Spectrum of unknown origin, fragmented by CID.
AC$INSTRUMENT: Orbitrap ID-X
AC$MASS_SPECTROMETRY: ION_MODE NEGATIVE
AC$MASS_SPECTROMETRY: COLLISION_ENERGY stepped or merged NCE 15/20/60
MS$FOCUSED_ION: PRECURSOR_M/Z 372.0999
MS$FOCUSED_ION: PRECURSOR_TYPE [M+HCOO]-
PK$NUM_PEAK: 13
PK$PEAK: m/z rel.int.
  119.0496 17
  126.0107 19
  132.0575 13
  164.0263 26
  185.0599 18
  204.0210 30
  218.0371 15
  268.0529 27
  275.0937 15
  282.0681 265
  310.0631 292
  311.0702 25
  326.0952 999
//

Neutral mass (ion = [M+HCOO]-): 372.0999 - 44.9982 = 327.1017 Da.
Elemental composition C19H18ClNO2 (-2.8 ppm, RDBE 11), picked from 32 formulas within 5 ppm.
Fragment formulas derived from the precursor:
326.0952 C19H17ClNO2-, loss of formic acid from the adduct (CH2O2)
310.0631 C18H13ClNO2-, loss of C2H6O2
282.0681 C17H13ClNO-, loss of C3H6O3
Thus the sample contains 3-(4-chloroanilino)-5-(4-methoxyphenyl)-2-cyclohexen-1-one (C19H18ClNO2), drawn as C1(=O)C=C(Nc2ccc(Cl)cc2)CC(c2ccc(OC)cc2)C1.
A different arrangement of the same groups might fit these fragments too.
